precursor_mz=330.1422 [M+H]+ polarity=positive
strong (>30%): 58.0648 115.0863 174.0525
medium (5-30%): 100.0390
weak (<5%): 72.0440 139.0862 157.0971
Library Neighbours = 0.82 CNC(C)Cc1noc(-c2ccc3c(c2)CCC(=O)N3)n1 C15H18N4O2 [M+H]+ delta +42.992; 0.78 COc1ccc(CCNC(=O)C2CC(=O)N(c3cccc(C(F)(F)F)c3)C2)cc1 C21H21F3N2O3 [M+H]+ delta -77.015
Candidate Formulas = C15H18F3N3O2 (-0.6 ppm), C10H24N3O7P (-0.8 ppm), C8H18F3N9S (-2.7 ppm), C11H25FN3O3PS (+3.3 ppm); 26 CHNOPSFCl formulas within 5 ppm
Formula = C15H18F3N3O2
Smiles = NC(CC(=O)NCC(=O)NC1CC1)Cc1cc(F)c(F)cc1F
Instrument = Orbitrap ID-X
Collision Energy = NCE 30
